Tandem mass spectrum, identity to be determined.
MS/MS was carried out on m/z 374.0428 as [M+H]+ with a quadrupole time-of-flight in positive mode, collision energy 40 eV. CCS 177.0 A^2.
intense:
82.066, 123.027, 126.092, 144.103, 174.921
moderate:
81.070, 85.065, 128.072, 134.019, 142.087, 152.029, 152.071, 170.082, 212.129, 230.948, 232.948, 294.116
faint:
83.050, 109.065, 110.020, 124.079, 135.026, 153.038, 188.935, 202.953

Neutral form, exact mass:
373.0347
Assign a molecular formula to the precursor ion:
C15H21BrNO3S+
Peak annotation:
144.103 C7H14NO2+; 123.027 C7H7S+; 82.066 C5H8N+
Q: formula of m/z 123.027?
C7H7S+
Which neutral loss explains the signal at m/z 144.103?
C8H7BrOS
Assigned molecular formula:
C15H20BrNO3S
Hydrogen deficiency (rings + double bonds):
6
Present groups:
carboxylic acid, amide, piperidine, thiophene, aryl bromide
Deduced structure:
O=C(O)CC1CCN(C(=O)CCCc2ccc(Br)s2)CC1
